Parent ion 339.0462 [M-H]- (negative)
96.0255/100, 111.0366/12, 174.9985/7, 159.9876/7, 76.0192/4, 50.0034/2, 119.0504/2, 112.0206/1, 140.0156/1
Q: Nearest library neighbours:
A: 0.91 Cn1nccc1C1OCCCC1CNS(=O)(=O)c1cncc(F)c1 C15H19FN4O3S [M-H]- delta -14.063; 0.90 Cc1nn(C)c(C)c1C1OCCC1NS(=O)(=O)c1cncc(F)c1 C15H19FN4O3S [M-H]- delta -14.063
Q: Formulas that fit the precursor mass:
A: C14H13FN2O5S (+1.6 ppm), C9H8F4N6O4 (-2.5 ppm), C17H18ClFS2 (+3.6 ppm); 59 CHNOPSFCl formulas within 5 ppm
Q: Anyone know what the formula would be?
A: C14H13FN2O5S
Q: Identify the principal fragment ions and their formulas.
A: 174.9985 C5H4FN2O2S-, 159.9876 C5H3FNO2S-, 96.0255 C5H3FN-, 76.0192 C5H2N-
Q: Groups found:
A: carboxylic acid; phenol; sulfonamide; benzene ring; pyridine; aryl fluoride
Q: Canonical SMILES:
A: O=C(O)C(Cc1ccc(O)cc1)NS(=O)(=O)c1cncc(F)c1
Q: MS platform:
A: Orbitrap ID-X
Q: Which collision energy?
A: 60% (normalized)
